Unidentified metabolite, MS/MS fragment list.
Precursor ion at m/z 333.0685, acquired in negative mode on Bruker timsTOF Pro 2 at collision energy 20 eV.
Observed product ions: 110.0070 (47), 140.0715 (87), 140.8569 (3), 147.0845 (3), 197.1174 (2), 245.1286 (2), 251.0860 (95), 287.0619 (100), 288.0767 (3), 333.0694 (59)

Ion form [M+HCOO]-; neutral M computed as 333.0685 - 44.9982 = 288.0703.
Taking C12H17ClN2O2S from the 51 candidates at 10 ppm (+1.3 ppm error, RDBE 5).
Candidate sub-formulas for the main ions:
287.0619 C12H16ClN2O2S-, loss of formic acid from the adduct (CH2O2)
251.0860 C12H15N2O2S-, loss of CH3ClO2
140.0715 C7H10NO2-, loss of C6H8ClNO2S
110.0070 C5H4NS-, loss of C8H14ClNO4
Suggested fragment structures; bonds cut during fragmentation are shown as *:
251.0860 *c1ccc(CNC(=O)NC2CCC(CO)C2)s1
140.0715 *C(=O)NC1CCC(CO)C1
110.0070 *NCc1ccc(*)s1
Structure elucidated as O=C(NCc1ccc(Cl)s1)NC1CCC(CO)C1; its formula is C12H17ClN2O2S.
